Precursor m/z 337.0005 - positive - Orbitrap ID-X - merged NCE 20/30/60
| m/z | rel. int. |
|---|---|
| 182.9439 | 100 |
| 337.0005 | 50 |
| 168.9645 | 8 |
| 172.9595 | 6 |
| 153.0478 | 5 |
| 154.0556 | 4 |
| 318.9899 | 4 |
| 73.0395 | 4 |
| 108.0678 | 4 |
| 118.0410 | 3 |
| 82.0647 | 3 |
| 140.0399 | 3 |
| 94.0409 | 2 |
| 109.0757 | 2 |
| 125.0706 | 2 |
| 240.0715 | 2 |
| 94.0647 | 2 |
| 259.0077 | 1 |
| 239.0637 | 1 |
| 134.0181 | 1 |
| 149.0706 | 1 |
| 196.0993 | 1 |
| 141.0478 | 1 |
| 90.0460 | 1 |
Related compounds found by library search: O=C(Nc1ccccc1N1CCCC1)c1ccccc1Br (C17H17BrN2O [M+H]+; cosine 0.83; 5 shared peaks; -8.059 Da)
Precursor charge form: [M+H]+
Best-fit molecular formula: C14H13BrN2OS
Parent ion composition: C14H14BrN2OS+
Determine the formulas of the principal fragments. 318.9899 C14H12BrN2S+; 182.9439 C7H4BrO+; 168.9645 C7H6Br+; 154.0556 C7H10N2S+; 153.0478 C7H9N2S+
Proposed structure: Cc1cc(C)nc(SCC(=O)c2ccc(Br)cc2)n1
